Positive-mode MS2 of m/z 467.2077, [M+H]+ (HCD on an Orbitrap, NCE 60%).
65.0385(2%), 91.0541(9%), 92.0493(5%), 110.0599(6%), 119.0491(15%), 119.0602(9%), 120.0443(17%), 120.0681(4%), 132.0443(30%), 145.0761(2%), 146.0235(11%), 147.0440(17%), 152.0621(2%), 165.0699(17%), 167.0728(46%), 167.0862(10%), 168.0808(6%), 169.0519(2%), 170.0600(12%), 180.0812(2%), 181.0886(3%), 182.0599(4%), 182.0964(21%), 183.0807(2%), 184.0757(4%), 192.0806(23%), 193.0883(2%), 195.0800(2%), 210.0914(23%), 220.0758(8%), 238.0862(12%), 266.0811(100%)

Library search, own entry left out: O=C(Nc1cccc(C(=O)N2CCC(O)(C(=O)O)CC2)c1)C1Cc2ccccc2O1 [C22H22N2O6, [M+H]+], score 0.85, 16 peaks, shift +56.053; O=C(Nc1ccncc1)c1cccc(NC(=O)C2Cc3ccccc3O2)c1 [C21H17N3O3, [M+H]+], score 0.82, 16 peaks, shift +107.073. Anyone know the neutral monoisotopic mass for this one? 466.2005. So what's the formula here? C28H26N4O3. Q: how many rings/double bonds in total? 18. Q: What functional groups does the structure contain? amide, benzene ring, pyridine, piperidine. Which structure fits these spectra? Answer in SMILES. O=C(Nc1cccc(C(=O)N2CCC(c3c[nH]c4ncccc34)CC2)c1)C1Cc2ccccc2O1.
